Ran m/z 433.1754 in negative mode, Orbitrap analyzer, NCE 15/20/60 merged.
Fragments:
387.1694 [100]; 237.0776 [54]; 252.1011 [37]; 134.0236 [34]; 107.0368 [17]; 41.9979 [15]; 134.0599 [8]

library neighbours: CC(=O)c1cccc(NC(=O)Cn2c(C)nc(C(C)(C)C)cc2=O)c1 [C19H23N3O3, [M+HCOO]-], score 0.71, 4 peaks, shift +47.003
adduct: [M+HCOO]-
neutral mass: 388.1787
candidate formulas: C19H25ClN6O (-1.6 ppm), C15H31F2N2O3PS (+2.8 ppm), C17H34Cl2O5 (-2.9 ppm), C24H24N2O3 (-3.9 ppm), C16H26ClFN6O2 (-4.6 ppm); 49 CHNOPSFCl formulas within 5 ppm
formula: C24H24N2O3
precursor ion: C25H25N2O5-
neutral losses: CH2O2 (formic acid from the adduct) to 387.1694
smiles: COc1ccc(NC(=O)C(Cc2ccccc2)NC(=O)c2ccc(C)cc2)cc1
